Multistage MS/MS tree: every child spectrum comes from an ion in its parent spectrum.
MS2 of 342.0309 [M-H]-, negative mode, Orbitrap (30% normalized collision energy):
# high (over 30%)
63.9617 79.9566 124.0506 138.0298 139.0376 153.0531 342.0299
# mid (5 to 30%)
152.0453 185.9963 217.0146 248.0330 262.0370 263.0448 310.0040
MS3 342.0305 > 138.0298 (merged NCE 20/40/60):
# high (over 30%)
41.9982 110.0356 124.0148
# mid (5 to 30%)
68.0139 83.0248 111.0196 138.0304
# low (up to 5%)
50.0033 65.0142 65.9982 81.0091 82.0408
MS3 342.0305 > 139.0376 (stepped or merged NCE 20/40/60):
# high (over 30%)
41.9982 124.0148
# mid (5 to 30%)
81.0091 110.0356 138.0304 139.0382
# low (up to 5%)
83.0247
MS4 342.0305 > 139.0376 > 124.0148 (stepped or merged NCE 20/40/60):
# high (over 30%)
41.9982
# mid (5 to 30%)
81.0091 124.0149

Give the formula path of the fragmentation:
C13H13ClN3O4S- -(C8H9ClO2S)-> C5H4N3O2-
Formula: C13H14ClN3O4S
Smiles: c1(NS(=O)(=O)Cc2cccc(Cl)c2)cnc(OC)nc1OC
